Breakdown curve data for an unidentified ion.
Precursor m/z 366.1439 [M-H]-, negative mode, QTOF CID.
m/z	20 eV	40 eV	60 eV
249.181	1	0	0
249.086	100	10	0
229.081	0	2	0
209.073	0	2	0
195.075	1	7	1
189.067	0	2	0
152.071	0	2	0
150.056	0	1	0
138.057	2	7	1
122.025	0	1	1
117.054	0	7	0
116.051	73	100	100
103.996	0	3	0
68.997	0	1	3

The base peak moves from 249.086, C10H12F3N2O2-, at the lowest energy to 116.051, C8H6N-, at the highest.
Fragments	249.086 C10H12F3N2O2-; 116.051 C8H6N-
Formula	C18H20F3N3O2
Smiles	O=C(NCC(F)(F)F)C1CCCN1C(=O)CCn1ccc2ccccc21
